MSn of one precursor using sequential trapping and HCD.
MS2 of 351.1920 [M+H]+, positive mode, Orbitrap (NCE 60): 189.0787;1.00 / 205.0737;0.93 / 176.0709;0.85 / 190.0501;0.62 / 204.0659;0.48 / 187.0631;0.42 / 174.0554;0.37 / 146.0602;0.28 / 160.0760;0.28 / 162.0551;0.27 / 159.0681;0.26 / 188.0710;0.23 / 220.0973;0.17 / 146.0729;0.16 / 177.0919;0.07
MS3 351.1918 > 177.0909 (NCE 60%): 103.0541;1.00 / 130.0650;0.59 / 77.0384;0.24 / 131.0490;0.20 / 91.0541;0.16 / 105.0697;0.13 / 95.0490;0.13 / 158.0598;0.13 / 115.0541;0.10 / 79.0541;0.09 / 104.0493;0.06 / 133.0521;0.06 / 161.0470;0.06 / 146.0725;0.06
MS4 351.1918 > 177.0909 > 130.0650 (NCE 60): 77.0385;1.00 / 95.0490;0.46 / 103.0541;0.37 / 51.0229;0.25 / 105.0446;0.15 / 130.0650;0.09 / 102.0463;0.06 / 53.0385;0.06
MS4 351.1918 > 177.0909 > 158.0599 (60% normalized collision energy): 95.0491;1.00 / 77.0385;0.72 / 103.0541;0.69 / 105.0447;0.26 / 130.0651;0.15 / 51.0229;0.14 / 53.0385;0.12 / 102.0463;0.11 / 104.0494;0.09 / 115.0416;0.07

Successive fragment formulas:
C18H27N2O5+ -(C7H14N2O3)-> C11H13O2+
Write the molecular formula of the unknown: C18H26N2O5. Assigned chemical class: Carboxylic acids and derivatives. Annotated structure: COc1cc2c(cc1OC)CN(C(=O)NC(CC(C)C)C(=O)O)CC2.
